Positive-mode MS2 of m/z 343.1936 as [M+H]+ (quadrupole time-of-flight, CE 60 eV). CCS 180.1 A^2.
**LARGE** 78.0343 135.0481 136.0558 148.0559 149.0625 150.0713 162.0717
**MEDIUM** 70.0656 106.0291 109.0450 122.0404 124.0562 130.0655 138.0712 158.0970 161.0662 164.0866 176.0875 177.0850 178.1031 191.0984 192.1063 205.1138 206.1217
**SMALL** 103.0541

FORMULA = C19H23FN4O
SMILES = CC(NC(=O)c1ccccn1)c1cc(F)ccc1N1CCN(C)CC1
